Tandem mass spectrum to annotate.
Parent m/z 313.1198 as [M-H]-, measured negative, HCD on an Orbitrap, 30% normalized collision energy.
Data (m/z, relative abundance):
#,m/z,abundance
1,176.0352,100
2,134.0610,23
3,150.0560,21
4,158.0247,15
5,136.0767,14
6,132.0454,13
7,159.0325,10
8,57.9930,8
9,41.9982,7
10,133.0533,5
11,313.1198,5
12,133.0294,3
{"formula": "C17H18N2O4", "class": "Benzenoids > Benzene and substituted derivatives > Phenylacetamides", "name": "HPOB", "smiles": "c1cccc(N(CCO)C(=O)Cc2ccc(C(=O)NO)cc2)c1"}
